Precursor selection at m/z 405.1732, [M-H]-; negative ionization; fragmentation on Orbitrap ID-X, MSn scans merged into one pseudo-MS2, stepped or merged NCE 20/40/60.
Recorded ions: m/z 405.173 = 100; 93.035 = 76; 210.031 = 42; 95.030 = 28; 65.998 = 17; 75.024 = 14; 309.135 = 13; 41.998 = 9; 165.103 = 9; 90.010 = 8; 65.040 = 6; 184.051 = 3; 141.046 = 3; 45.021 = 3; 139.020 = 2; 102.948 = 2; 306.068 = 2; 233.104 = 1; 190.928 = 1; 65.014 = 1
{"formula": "C23H23FN4O2", "smiles": "c1ccccc1-n1ncc(C(=O)N2CCCCCC2)c1NC(=O)c1cccc(F)c1"}
